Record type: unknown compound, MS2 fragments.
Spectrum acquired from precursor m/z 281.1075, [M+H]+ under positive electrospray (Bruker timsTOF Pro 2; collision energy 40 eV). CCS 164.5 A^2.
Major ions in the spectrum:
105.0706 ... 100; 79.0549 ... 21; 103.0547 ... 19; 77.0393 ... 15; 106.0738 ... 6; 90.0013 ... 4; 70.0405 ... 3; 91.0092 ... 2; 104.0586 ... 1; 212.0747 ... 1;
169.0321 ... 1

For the [M+H]+ case the neutral comes to 281.1075 - 1.0073 = 280.1002 Da.
Formula: C12H16N4O2S, +3.0 ppm, RDBE 7 (one of 31 candidates at 10 ppm).
With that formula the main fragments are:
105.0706 C8H9+, loss of C4H8N4O2S
103.0547 C8H7+, loss of C4H10N4O2S
90.0013 C2H4NOS+, loss of C10H13N3O
79.0549 C6H7+, loss of C6H10N4O2S
77.0393 C6H5+, loss of C6H12N4O2S; phenyl
With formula C12H16N4O2S, the structure that explains the spectrum is O=S(=O)(NCCn1cnnc1)c1ccccc1CC.
